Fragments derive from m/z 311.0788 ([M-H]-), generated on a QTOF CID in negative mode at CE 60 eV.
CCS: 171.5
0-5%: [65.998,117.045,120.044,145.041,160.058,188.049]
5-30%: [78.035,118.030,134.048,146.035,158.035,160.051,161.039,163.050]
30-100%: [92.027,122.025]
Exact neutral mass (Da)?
312.0859
Assign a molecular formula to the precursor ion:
C15H11N4O4-
Label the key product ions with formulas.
160.051 C8H6N3O-, 122.025 C6H4NO2-, 118.030 C7H4NO-, 117.045 C7H5N2-, 78.035 C5H4N-
Fragment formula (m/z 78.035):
C5H4N-
Which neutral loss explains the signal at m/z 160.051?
C7H5NO3
Write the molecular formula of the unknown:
C15H12N4O4
Sum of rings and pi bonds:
12
Groups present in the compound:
amide; nitro; benzene ring; furan; pyrimidine
Report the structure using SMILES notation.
Cc1oc2ncnc(NC(=O)c3ccc([N+](=O)[O-])cc3)c2c1C
